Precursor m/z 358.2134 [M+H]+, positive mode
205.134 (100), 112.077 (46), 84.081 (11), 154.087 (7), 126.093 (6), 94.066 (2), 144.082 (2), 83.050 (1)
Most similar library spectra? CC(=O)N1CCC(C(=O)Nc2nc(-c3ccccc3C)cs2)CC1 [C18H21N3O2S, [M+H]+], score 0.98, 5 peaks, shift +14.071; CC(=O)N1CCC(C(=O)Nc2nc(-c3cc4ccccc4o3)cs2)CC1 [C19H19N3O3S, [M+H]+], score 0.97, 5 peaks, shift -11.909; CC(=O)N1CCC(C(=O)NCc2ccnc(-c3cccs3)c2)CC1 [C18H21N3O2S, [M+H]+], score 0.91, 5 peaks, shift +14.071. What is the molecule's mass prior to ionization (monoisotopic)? 357.2052. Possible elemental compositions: C20H27N3O3 (+2.5 ppm), C10H25F2N9O3 (+3.6 ppm), C15H25F2N7O (-7.7 ppm), C18H26F3N3O (+9.3 ppm); 41 CHNOPSFCl formulas within 10 ppm. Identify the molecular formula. C20H27N3O3. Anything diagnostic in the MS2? 84.081 = tetrahydropyridinium (piperidine type). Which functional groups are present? amide; benzene ring; piperidine. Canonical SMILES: CC(NC(=O)C1CCC1)C(=O)N1CCC(C(=O)Nc2ccccc2)CC1. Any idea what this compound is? 1-[2-(cyclobutylformamido)propanoyl]-N-phenylpiperidine-4-carboxamide. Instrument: Bruker timsTOF Pro 2. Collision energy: 20/40/60 eV combined. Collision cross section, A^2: 265.3.
